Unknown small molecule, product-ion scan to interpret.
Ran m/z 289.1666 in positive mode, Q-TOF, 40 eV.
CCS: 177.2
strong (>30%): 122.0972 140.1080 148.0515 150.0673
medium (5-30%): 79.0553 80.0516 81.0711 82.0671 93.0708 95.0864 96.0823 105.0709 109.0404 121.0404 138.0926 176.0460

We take [M+H]+, so the intact neutral weighs 289.1666 - 1.0073 = 288.1593 Da.
Candidate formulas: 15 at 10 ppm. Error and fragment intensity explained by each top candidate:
C15H20N4O2 +2.4 ppm, 85%
C13H25N2O3P -3.3 ppm, 40%
C10H21ClN8 +5.4 ppm, 47%
C8H17FN10O +7.8 ppm, 60%
Preferred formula C15H20N4O2 -- +2.4 ppm, RDBE 8, strongest fragment support.
Key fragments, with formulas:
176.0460 C8H6N3O2+, loss of C7H15N
150.0673 C7H8N3O+, loss of C8H13NO
148.0515 C7H6N3O+, loss of C8H15NO
140.1080 C8H14NO+, loss of C7H7N3O
122.0972 C8H12N+, loss of C7H9N3O2
96.0823 C6H10N+, loss of C9H11N3O2
95.0864 C7H11+, loss of C8H10N4O2
Interpreted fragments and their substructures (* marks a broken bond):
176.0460 *C(=O)Nc1cnc2onc(C)c2c1
150.0673 *Nc1cnc2onc(C)c2c1
148.0515 *Nc1cnc2onc(C)c2c1
140.1080 *C(=O)CCC1CCNCC1
Structure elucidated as c1(NC(=O)CCC2CCNCC2)cnc2onc(C)c2c1; its formula is C15H20N4O2.
